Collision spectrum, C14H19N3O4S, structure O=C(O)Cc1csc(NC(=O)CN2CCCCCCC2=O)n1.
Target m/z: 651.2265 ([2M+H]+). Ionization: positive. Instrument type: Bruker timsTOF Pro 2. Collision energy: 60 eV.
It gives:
<pre>
#1 m/z 168.1024 (I 100)
#2 m/z 140.1083 (I 23)
#3 m/z 112.1118 (I 5)
</pre>
Collision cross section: 242.7
